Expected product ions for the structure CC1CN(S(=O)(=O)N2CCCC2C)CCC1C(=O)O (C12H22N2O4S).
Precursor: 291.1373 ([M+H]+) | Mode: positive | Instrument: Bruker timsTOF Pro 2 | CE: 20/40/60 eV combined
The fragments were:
dominant (>30%) | 98.097 [C6H12N+] 178.054 [C6H12NO3S+] 245.133 [C11H21N2O2S+] 273.128 [C12H21N2O3S+] 291.138 [C12H23N2O4S+]
intermediate (5-30%) | 69.070 [C5H9+] 70.065 [C4H8N+] 84.081 [C5H10N+] 86.097 [C5H12N+] 96.081 [C6H10N+] 126.092 [C7H12NO+] 142.087 [C7H12NO2+] 148.043 [C5H10NO2S+] 162.058 [C6H12NO2S+] 205.065 [C7H13N2O3S+] 206.048 [C7H12NO4S+]
CCS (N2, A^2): 158.2
